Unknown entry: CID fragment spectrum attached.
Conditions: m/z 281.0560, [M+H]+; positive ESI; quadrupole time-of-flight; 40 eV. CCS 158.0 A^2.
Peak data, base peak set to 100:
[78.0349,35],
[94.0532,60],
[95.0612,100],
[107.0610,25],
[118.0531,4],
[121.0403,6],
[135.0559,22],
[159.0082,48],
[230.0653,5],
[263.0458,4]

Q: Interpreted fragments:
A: 263.0458 C13H9F2N2S+; 159.0082 C7H5F2S+; 135.0559 C7H7N2O+; 121.0403 C6H5N2O+
Q: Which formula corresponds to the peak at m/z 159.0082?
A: C7H5F2S+
Q: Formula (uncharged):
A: C13H10F2N2OS
Q: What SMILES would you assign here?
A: O=C(CSc1ccc(F)c(F)c1)Nc1ccccn1
